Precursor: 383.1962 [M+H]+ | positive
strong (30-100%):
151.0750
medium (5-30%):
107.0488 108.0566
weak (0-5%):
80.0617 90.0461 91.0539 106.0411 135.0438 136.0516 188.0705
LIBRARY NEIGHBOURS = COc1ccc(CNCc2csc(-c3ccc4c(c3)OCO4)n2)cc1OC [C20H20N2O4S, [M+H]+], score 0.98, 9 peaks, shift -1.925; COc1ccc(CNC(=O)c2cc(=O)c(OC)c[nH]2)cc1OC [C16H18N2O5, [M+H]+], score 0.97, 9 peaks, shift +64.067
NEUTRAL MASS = 382.1893
CANDIDATE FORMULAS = C22H26N2O4 (-0.9 ppm), C14H28ClFN6O3 (-1.6 ppm), C15H26N8O2S (-2.7 ppm), C16H31ClN2O6 (+4.9 ppm); 34 CHNOPSFCl formulas within 5 ppm
FORMULA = C22H26N2O4
FRAGMENTS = 188.0705 C11H10NO2+; 151.0750 C9H11O2+; 108.0566 C7H8O+; 107.0488 C7H7O+; 91.0539 C7H7+
SMILES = CCN(Cc1ccc(OC)c(OC)c1)C(=O)c1ccc2c(c1)CCCC(=O)N2
INSTRUMENT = Orbitrap ID-X
COLLISION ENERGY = 60% (normalized)
